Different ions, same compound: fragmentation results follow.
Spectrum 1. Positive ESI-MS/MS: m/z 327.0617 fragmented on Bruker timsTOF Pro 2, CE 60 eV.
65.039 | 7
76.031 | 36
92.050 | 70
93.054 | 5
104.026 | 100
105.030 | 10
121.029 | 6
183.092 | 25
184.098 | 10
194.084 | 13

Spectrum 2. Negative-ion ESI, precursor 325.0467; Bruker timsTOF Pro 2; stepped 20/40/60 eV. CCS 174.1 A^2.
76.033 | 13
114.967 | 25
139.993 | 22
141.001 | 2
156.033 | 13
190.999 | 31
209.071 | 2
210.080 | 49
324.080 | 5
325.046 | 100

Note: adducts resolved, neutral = 326.0544 from 327.0617 as [M+H]+; 326.0540 from 325.0467 as [M-H]-.
Neutral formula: C14H12F2N2O3S. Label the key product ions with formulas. from the [M-H]- precursor, 210.080 C13H10N2O-, 190.999 C7H5F2O2S-, 139.993 C6H4O2S-, 114.967 CHF2O2S-. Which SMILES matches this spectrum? Cc1cccc(NC(=O)c2ccc(S(=O)(=O)C(F)F)cc2)n1.
